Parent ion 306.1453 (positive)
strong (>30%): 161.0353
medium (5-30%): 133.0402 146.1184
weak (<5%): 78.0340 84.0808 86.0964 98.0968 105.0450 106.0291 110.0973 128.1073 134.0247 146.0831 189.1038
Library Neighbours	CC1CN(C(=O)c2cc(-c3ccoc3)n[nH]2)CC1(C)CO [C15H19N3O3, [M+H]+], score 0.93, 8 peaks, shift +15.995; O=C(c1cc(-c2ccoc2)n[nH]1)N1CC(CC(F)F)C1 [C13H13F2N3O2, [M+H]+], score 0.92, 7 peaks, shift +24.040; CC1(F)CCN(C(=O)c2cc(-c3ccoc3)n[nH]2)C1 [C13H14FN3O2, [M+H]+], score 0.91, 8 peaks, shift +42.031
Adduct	[M+H]+
Neutral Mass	305.1376
Formula	C15H19N3O4
Smiles	CC1(C)CN(C(=O)c2cc(-c3ccoc3)n[nH]2)CC(CO)O1
Instrument	Bruker timsTOF Pro 2
Collision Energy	40 eV
Ccs	169.6
